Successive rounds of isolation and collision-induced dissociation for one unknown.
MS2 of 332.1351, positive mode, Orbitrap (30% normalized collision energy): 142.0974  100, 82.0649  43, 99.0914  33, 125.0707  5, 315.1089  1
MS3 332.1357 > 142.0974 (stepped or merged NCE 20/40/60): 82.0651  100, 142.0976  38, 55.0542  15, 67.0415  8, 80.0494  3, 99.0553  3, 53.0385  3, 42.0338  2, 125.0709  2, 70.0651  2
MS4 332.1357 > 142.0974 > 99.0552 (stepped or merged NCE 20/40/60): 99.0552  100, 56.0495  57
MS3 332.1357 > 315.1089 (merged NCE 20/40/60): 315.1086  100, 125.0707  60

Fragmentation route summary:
C15H18N5O4+ -(C9H6N2O3)-> C6H12N3O+ -(C2H5N)-> C4H7N2O+
C15H18N5O4+ -(H3N)-> C15H15N4O4+
- Which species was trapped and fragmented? [M+H]+
- Assigned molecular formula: C15H17N5O4
- Enter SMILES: NC(=O)NC1CCN(Cc2nc(-c3ccc4c(c3)OCO4)no2)C1
